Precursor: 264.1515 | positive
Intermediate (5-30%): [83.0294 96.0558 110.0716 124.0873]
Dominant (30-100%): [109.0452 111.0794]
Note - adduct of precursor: [M+H]+
What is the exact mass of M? 263.1434
Formula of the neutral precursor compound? C14H18FN3O
Q: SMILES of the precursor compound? c1(NCc2ccc(F)cc2)c(C)c(C)nn1CCO
Which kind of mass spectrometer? Bruker timsTOF Pro 2
Which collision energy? 40 eV
Collision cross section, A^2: 161.1
